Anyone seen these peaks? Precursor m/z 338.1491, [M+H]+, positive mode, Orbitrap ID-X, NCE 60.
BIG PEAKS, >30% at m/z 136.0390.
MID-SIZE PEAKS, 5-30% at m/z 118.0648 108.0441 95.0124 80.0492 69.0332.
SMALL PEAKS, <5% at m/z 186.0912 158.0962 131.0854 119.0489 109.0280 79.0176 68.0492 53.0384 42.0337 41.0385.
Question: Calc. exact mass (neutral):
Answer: 337.1426
Question: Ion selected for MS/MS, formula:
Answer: C19H20N3O3+
Question: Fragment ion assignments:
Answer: 136.0390 C7H6NO2+; 118.0648 C8H8N+; 108.0441 C6H6NO+
Question: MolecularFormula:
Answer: C19H19N3O3
Question: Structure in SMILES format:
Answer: Cc1ccc(-c2nc(CCNC(=O)c3ccc(=O)n(C)c3)co2)cc1
